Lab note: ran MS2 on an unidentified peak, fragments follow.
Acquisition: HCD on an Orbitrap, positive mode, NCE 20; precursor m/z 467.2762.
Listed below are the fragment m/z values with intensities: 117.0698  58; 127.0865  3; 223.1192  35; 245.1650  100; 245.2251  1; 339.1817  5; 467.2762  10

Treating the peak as [M+H]+ leaves a neutral of 467.2762 - 1.0073 = 466.2689 Da.
Mass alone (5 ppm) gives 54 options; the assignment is C25H34N6O3, error -0.7 ppm, RDBE 12.
Given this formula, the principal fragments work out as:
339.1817 C19H23N4O2+, loss of C6H12N2O
245.1650 C15H21N2O+, loss of C10H14N4O2
223.1192 C10H15N4O2+, loss of C15H20N2O
127.0865 C6H11N2O+, loss of C19H24N4O2
117.0698 C9H9+, loss of C16H26N6O3
Everything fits Mutant IDH1 inhibitor, C25H34N6O3, SMILES CC(=O)N1CCN(Cc2ccc(C(C)Nc3nccc(N4C(=O)OCC4C(C)C)n3)cc2)CC1.
